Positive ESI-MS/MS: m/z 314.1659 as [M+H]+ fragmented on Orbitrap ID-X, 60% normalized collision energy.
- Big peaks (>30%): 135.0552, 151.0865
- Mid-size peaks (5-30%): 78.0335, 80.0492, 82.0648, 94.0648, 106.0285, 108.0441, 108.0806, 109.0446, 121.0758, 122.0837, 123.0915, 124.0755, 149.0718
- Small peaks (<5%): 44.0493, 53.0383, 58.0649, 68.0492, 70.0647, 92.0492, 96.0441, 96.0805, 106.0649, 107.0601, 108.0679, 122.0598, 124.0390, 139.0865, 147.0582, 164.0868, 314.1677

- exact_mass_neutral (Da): 313.1590
- Formula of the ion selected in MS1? C18H21FN3O+
- Which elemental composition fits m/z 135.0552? C7H7N2O+
- Elemental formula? C18H20FN3O
- Detected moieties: amide; aniline nitrogen; benzene ring; pyridine; pyrrolidine; aryl fluoride
- Top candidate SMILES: CN(C)c1ccc(C(=O)N2CCC(c3ccccc3F)C2)cn1
